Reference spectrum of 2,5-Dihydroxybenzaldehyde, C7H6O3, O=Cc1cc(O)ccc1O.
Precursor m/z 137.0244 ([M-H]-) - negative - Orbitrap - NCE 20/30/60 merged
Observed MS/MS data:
strong (>30%): 108.021 [C6H4O2-] 109.029 [C6H5O2-] 137.024 [C7H5O3-]
medium (5-30%): 81.034 [C5H5O-]
weak (<5%): 93.034 [C6H5O-]
